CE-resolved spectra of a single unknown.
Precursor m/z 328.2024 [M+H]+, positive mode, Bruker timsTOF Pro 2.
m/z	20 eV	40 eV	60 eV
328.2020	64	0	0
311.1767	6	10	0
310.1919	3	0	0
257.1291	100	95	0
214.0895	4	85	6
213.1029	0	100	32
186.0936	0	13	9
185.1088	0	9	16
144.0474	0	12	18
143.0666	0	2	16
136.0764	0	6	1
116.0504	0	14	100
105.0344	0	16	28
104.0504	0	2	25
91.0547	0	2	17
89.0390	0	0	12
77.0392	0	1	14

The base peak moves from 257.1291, C15H17N2O2+, at the lowest energy to 116.0504, C8H6N+, at the highest.
Formula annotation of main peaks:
257.1291 C15H17N2O2+; 213.1029 C13H13N2O+; 186.0936 C12H12NO+; 185.1088 C12H13N2+; 144.0474 C9H6NO+; 116.0504 C8H6N+; 77.0392 C6H5+
Determine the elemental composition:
C19H25N3O2
Please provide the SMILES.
CC(C)c1oc(-c2ccccc2)nc1C(=O)N1CCNC(C)(C)C1
Proposed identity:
3,3-dimethyl-1-[2-phenyl-5-(propan-2-yl)-1,3-oxazole-4-carbonyl]piperazine
